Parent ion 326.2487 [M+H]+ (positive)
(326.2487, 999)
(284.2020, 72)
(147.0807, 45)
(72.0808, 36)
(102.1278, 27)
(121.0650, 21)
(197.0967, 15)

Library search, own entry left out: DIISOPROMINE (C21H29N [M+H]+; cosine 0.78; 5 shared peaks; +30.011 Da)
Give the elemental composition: C22H31NO
Annotated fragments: 284.2020 C19H26NO+, 147.0807 C10H11O+, 72.0808 C4H10N+
Losses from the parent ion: C3H6 (propene) to 284.2020
Predicted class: Benzene and substituted derivatives / Diphenylmethanes
Compound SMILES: Cc1ccc(O)c(C(CCN(C(C)C)C(C)C)c2ccccc2)c1
Name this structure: tolterodine
Which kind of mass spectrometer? Orbitrap ID-X
Energy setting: NCE 20
